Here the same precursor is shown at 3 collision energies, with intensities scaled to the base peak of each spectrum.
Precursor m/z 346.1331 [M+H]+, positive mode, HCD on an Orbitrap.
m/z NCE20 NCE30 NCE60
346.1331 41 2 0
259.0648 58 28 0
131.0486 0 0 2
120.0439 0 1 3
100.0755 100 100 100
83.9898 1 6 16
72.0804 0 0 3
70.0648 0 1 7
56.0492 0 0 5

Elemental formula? C16H19N5O2S
Give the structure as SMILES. CCOc1ccccc1-c1nn2c(CN3CCOCC3)nnc2s1
